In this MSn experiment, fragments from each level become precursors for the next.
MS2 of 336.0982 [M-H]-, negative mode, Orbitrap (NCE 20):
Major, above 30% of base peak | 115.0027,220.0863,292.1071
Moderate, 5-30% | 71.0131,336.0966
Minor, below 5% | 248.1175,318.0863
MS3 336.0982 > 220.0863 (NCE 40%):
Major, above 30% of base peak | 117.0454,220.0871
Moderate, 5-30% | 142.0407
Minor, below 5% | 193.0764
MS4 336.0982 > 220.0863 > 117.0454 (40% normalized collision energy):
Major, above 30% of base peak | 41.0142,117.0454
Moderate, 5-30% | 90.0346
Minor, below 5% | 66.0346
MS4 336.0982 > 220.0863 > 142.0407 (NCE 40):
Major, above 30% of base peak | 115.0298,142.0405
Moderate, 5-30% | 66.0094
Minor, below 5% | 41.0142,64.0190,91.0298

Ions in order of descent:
C18H14N3O4- -(C4H4O4)-> C14H10N3- -(C6H6)-> C8H4N3-
1. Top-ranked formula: C18H15N3O4
2. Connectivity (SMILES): O=C(O)CC(Nc1nc(-c2ccccc2)nc2ccccc12)C(=O)O
